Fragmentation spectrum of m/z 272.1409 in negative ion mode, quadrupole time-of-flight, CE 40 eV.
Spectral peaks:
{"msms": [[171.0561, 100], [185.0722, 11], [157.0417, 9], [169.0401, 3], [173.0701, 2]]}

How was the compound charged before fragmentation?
[M-H]-
Theoretical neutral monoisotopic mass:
273.1477
Precursor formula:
C15H18N3O2-
Note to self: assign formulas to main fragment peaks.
185.0722 C11H9N2O-; 171.0561 C10H7N2O-; 169.0401 C10H5N2O-; 157.0417 C9H5N2O-
Fragment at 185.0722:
C11H9N2O-
Interpret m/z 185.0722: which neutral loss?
C4H9NO
Determine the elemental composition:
C15H19N3O2
rdbe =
8
Functional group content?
amide, nitrile, pyridine
Enter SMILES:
CC(C)NC(=O)Cn1cc2c(c(C#N)c1=O)CCCC2
